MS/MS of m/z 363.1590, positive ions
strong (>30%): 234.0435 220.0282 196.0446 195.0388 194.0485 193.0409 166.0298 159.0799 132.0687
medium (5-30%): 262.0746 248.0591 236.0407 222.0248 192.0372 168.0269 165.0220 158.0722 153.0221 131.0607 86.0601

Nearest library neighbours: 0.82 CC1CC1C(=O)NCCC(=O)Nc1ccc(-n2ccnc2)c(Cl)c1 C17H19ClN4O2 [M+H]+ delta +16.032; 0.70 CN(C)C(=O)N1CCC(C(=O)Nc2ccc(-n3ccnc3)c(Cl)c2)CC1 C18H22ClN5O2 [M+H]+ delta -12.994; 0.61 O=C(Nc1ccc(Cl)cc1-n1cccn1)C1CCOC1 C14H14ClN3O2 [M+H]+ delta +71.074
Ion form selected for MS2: [M+H]+
Monoisotopic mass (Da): 362.1510
Formulas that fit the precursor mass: C18H23ClN4O2 (+2.1 ppm), C15H23FN2O7 (+7.7 ppm), C13H25F3N2O4S (+8.3 ppm), C12H22N6O7 (-9.0 ppm), C18H28ClFO2S (+9.6 ppm); 87 CHNOPSFCl formulas within 10 ppm
Write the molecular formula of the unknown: C18H23ClN4O2
Proposed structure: CC(C)(C)C(=O)NCCCC(=O)Nc1ccc(-n2ccnc2)c(Cl)c1
Structure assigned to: N-[3-chloro-4-(1H-imidazol-1-yl)phenyl]-4-(2,2-dimethylpropanamido)butanamide
Which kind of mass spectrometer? Bruker timsTOF Pro 2
Energy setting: 60 eV
Collision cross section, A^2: 198.9
